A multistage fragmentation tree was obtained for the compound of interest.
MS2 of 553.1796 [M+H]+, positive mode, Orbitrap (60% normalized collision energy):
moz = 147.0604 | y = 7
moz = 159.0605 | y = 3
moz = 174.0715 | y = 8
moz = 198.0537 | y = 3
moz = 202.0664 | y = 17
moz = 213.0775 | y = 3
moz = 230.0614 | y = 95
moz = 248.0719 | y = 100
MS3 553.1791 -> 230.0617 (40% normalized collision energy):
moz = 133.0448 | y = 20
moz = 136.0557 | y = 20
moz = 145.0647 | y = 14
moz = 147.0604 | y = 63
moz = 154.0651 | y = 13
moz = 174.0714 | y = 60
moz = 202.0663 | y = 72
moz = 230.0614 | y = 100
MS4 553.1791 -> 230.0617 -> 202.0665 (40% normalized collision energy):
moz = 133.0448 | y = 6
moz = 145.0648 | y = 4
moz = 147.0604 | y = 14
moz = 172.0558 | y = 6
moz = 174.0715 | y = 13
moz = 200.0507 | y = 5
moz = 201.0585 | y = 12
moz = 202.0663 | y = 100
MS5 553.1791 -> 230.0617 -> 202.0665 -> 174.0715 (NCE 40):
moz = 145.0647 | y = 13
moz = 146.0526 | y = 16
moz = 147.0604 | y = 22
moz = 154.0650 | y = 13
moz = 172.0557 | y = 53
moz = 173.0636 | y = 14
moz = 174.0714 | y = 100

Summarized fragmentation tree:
C30H23F2N6O3+ -(C17H14FN5O)-> C13H9FNO2+ -(CO)-> C12H9FNO+ -(CO)-> C11H9FN+
formula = C30H22F2N6O3
class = Benzenoids > Benzene and substituted derivatives > Anilides
smiles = Cc1ccc(C(=O)Nc2ccc(Oc3cc4cnn(C)c4cc3-c3cn[nH]c3)c(F)c2)c(=O)n1-c1ccc(F)cc1
name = Merestinib
